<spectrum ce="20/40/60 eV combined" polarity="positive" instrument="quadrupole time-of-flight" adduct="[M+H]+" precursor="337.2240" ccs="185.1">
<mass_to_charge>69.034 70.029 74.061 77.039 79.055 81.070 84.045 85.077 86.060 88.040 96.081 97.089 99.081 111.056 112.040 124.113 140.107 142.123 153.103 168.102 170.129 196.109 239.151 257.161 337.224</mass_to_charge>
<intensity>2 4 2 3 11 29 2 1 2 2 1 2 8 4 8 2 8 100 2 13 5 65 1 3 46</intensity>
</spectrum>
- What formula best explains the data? C17H28N4O3
- Output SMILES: CC(C)c1noc(CCCNC(=O)N2CCOC3(CCCC3)C2)n1
